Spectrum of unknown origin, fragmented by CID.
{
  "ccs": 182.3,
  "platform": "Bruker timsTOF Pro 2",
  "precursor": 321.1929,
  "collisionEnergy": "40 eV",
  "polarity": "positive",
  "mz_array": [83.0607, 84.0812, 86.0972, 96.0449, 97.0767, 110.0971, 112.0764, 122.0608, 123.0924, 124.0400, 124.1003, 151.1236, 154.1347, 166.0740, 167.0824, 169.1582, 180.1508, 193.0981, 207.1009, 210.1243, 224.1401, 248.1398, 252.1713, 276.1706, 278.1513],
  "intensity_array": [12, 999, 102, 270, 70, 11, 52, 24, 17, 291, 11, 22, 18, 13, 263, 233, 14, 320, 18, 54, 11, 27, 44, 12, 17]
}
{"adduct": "[M+H]+", "formula": "C16H24N4O3", "smiles": "Cc1nc(C)c(C(=O)N2CCN(C3CCCCNC3=O)CC2)o1"}
